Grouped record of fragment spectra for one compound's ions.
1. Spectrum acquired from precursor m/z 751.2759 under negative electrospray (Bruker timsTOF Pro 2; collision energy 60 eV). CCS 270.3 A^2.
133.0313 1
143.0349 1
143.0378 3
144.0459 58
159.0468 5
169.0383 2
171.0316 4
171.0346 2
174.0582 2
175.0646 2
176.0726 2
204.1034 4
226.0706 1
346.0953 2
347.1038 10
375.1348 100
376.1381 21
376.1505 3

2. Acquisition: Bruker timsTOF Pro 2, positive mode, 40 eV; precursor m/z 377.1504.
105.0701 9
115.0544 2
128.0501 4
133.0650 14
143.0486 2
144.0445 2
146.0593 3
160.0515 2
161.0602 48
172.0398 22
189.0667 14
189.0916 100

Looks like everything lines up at 376.1416 from 751.2759 as [2M-H]-, 376.1431 from 377.1504 as [M+H]+ neutral.
Formula: C22H20N2O4
Fragments: from the [2M-H]- precursor, 375.1348 C22H19N2O4-; 347.1038 C20H15N2O4-; 204.1034 C12H14NO2-; 159.0468 C10H7O2-; 144.0459 C9H6NO-
Smiles: CCOc1cccc2cc(C(C)NC(=O)c3c[nH]c(=O)c4ccccc34)oc12
